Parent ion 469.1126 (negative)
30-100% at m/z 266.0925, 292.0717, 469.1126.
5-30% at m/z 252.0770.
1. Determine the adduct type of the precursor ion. [M-H]-
2. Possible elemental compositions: C20H22Cl2F2N6O (-0.3 ppm), C23H17F3N4O4 (-0.7 ppm), C15H19ClF4N8O3 (-1.3 ppm); 198 CHNOPSFCl formulas within 5 ppm
3. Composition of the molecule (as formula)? C23H17F3N4O4
4. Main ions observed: 292.0717 C16H10N3O3-, 266.0925 C15H12N3O2-, 252.0770 C14H10N3O2-
5. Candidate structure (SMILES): O=C(Cn1c(=O)n(Cc2ccccc2)c(=O)c2ncccc21)Nc1ccc(OC(F)(F)F)cc1
6. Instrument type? Orbitrap ID-X
7. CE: NCE 20%
